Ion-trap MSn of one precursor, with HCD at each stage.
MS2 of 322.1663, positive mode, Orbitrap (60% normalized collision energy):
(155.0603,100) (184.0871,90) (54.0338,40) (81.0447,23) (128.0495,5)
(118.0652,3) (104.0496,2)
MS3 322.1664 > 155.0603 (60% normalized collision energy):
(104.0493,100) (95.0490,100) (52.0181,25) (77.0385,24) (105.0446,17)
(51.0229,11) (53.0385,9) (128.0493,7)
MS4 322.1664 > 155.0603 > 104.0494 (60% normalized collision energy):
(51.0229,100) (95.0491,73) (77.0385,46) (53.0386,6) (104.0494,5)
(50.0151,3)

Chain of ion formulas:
C18H20N5O+ -(C8H13N3O)-> C10H7N2+ -(C3HN)-> C7H6N+
Adduct: [M+H]+
Formula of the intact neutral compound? C18H19N5O
Can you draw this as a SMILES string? COC1(c2ccnn2C)CN(c2ccnc(-c3ccccc3)n2)C1
